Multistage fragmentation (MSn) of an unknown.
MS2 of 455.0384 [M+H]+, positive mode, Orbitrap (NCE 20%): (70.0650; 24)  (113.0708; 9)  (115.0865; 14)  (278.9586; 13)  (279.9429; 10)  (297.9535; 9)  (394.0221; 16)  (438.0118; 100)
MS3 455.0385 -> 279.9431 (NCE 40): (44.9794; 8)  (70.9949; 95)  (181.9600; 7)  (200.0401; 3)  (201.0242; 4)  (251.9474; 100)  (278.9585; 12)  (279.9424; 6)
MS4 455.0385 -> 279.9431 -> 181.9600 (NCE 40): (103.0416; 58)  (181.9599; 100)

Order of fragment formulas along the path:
C17H20BrN4O4S+ -(C6H13N3O3)-> C11H7BrNOS+
- What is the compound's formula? C17H19BrN4O4S
- SMILES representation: NC(=O)NCCCC(NC(=O)Cc1csc(-c2cccc(Br)c2)n1)C(=O)O
